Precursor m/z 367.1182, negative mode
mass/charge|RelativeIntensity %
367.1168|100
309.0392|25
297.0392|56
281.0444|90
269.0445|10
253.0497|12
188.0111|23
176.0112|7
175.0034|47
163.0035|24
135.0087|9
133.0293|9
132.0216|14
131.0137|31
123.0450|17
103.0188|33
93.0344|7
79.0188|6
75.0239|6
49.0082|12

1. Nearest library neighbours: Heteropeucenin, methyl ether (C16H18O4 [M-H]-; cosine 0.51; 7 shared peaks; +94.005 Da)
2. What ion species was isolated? [M-H]-
3. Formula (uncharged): C21H20O6
4. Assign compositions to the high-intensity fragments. 297.0392 C16H9O6-, 281.0444 C16H9O5-, 175.0034 C9H3O4-
5. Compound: Icaritin
6. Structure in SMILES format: COc1ccc(-c2oc3c(CC=C(C)C)c(O)cc(O)c3c(=O)c2O)cc1
7. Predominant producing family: Berberidaceae
8. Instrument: Orbitrap ID-X, MSn scans merged into one pseudo-MS2
9. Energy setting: NCE 20/40/45/60 merged
